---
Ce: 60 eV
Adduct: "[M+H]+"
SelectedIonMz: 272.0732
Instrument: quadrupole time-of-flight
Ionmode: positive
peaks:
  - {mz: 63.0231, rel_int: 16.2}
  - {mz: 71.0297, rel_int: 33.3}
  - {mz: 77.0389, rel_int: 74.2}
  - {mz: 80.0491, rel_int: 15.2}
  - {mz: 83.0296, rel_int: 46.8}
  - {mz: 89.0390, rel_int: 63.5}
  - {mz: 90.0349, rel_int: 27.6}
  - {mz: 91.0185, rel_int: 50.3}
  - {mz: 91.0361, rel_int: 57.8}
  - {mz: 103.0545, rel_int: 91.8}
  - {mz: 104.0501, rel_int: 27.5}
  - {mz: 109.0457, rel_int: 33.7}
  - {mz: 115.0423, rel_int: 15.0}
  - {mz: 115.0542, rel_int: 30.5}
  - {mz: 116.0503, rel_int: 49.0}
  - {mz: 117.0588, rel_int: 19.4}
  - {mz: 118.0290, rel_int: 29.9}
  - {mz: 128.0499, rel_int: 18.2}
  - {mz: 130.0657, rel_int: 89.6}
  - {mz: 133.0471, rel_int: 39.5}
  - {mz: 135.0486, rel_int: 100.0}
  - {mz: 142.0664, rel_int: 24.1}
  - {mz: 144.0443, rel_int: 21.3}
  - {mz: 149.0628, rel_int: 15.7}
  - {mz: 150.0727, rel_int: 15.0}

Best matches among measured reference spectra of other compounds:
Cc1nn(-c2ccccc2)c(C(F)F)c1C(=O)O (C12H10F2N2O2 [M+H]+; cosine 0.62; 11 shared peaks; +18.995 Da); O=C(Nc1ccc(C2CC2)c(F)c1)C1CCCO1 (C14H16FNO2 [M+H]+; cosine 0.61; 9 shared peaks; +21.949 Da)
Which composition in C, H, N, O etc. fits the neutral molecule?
C12H11F2NO4
Which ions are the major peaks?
135.0486 C5H7F2NO+, 130.0657 C9H8N+, 77.0389 C6H5+
Which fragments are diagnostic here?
77.0389 = phenyl
Note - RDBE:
7
Structure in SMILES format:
C(=O)(O)c1cc(NC(=O)C2(C)CC2(F)F)ccc1O
